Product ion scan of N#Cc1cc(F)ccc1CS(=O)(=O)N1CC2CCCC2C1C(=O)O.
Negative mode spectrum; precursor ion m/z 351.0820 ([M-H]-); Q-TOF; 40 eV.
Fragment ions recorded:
120.026 112 <C7H3FN->, 134.041 658 <C8H5FN->, 148.993 30 <C4H5O4S->, 154.088 1000 <C8H12NO2->, 271.126 353
CCS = 175.2
